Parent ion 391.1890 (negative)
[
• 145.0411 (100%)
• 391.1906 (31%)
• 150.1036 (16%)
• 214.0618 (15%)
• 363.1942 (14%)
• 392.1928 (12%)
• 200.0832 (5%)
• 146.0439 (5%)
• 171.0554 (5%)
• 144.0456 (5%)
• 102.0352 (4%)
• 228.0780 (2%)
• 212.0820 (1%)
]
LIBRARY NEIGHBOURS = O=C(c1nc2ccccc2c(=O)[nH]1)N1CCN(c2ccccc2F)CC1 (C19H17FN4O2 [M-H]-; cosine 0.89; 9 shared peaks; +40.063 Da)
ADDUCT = [M-H]-
FORMULA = C21H24N6O2
SMILES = Cc1cc(C(C)C)nc(N2CCN(C(=O)c3nc4ccccc4c(=O)[nH]3)CC2)n1
INSTRUMENT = Bruker timsTOF Pro 2
COLLISION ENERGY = 40 eV
CCS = 210.5
